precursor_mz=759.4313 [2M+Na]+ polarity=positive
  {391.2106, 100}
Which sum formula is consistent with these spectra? C21H28N4O2. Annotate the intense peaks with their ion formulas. 391.2106 C21H28N4NaO2+. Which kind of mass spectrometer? Bruker timsTOF Pro 2. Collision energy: 60 eV. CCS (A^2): 261.5.
